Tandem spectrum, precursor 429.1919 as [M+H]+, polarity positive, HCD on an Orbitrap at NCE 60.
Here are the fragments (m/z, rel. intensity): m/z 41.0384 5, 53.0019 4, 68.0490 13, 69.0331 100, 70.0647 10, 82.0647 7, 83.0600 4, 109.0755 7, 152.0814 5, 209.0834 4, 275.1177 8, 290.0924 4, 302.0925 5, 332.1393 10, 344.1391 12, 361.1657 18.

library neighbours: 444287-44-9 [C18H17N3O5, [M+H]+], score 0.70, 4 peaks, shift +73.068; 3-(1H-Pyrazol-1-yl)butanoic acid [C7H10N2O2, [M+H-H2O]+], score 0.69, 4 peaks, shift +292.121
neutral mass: 428.1848
formula: C25H24N4O3
fragments: 361.1657 C21H21N4O2+, 69.0331 C4H5O+, 68.0490 C4H6N+
diagnostic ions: 70.0647 = pyrrolinium (proline/pyrrolidine immonium)
class: Organoheterocyclic compounds > Benzofurans > Phenylbenzofurans
smiles: O=C(C1CC1)N1CCC(Cc2n[nH]c(=O)n2-c2ccc(-c3ccc4occc4c3)cc2)C1
